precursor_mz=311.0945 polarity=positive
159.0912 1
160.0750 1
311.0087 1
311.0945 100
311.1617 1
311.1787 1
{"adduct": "[M+H]+", "neutral_mass": "310.0873", "candidate_formulas": "C18H15ClN2O (-0.2 ppm), C10H17Cl2FN6 (-1.1 ppm), C10H18F4O4S (+3.3 ppm); 30 CHNOPSFCl formulas within 5 ppm", "formula": "C18H15ClN2O", "smiles": "Cc1ccc2c(NC(=O)Cc3ccc(Cl)cc3)cccc2n1", "instrument": "Orbitrap ID-X", "collision_energy": "20% (normalized)"}
